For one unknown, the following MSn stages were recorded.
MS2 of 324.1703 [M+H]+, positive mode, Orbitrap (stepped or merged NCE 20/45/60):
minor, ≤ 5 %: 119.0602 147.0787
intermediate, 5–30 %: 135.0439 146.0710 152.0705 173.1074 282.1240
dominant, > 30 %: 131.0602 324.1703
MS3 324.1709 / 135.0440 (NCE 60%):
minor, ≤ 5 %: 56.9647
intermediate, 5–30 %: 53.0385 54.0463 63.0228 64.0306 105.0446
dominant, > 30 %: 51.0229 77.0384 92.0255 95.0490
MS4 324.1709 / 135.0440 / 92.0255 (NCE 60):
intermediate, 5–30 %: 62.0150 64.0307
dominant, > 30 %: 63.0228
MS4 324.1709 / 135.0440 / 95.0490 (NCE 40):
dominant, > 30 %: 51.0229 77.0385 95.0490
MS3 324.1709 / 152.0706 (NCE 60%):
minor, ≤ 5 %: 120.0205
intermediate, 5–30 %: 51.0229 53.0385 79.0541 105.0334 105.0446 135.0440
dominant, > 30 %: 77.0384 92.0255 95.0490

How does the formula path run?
C19H22N3O2+, minus C11H15N3 gives C8H7O2+, minus C2H3O gives C6H4O+
C19H22N3O2+, minus C11H15N3 gives C8H7O2+, minus C2O gives C6H7O+
C19H22N3O2+, minus C11H12N2 gives C8H10NO2+
Predicted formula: C19H21N3O2. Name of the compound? 2-METHOXY-N-{[1-(PROPAN-2-YL)-1H-1,3-BENZODIAZOL-5-YL]METHYL}BENZAMIDE. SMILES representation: COc1ccccc1C(=O)NCc1ccc2c(c1)ncn2C(C)C.
